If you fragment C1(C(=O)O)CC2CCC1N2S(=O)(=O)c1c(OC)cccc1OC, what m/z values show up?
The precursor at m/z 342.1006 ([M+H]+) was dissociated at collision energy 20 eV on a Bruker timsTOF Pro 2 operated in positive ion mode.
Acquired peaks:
80.050 3
81.070 2
107.050 3
109.065 2
124.076 44
139.076 12
141.001 7
153.055 5
171.012 15
185.028 3
186.022 3
201.022 100
244.134 65
260.129 3
324.091 39
342.101 49
